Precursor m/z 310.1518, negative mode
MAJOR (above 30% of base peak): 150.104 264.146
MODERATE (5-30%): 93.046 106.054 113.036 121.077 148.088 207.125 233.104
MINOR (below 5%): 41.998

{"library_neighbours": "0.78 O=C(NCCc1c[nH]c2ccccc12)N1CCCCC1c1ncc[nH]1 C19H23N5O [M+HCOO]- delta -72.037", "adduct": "[M+HCOO]-", "candidate_formulas": "C12H19N5O2 (-1.0 ppm), C7H20ClN9 (+2.2 ppm), C11H23NO6 (+4.0 ppm); 4 CHNOPSFCl formulas within 5 ppm", "formula": "C12H19N5O2", "precursor_ion": "C13H20N5O4-", "neutral_losses": "CH2O2 (formic acid from the adduct) to 264.146", "diagnostic_ions": "41.998 = cyanate", "name": "1-{2-[4-(1H-imidazol-4-yl)piperidin-1-yl]-2-oxoethyl}-3-methylurea", "smiles": "CNC(=O)NCC(=O)N1CCC(c2cnc[nH]2)CC1", "instrument": "Orbitrap ID-X, MSn scans merged into one pseudo-MS2", "collision_energy": "merged NCE 15/20/40/60"}
